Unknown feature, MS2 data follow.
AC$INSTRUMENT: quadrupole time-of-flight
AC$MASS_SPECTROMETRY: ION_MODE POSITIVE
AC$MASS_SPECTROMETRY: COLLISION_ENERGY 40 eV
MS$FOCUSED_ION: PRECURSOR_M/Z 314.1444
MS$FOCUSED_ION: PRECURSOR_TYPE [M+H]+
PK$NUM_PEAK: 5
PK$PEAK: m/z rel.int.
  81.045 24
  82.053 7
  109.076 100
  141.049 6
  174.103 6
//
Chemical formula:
C16H19N5S
Which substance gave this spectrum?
3-{[(1-ethyl-1H-imidazol-2-yl)methyl]sulfanyl}-5-(4-ethylphenyl)-4H-1,2,4-triazole
Deduced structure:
CCc1ccc(-c2nnc(SCc3nccn3CC)[nH]2)cc1
